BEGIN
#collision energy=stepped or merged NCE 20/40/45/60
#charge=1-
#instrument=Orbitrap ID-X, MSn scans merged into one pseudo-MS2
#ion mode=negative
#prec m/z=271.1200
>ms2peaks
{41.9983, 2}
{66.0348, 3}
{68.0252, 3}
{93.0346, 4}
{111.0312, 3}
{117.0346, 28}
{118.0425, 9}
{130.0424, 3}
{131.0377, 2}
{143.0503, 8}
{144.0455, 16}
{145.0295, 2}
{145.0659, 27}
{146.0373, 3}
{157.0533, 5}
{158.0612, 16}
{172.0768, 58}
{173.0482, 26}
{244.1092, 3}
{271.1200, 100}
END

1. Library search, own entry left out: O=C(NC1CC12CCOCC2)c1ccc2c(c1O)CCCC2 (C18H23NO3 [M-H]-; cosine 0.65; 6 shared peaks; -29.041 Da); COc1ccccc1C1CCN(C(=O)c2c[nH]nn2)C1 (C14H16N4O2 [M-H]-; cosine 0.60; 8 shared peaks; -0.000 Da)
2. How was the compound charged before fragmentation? [M-H]-
3. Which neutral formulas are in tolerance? C14H16N4O2 (-0.2 ppm), C14H24OS2 (+1.5 ppm), C11H20ClF3N2 (+2.1 ppm), C9H19F3N4S (-3.6 ppm), C8H22Cl2N6 (-3.8 ppm); 11 CHNOPSFCl formulas within 5 ppm
4. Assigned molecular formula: C14H16N4O2
5. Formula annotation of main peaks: 172.0768 C11H10NO-; 145.0659 C10H9O-; 117.0346 C8H5O-
6. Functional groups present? amide; methoxy; benzene ring; pyrrolidine
7. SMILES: COc1ccc(C2CCN(C(=O)c3cn[nH]n3)C2)cc1
